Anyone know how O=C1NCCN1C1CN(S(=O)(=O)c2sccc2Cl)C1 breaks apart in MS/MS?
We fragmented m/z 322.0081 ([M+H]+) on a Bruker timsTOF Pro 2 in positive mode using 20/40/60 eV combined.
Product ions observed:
| mass/charge | RA |
| :--- | :--- |
| 99.056 | 79 |
| 104.957 | 14 |
| 113.071 | 48 |
| 125.071 | 36 |
| 132.951 | 21 |
| 180.918 | 39 |
| 322.009 | 100 |
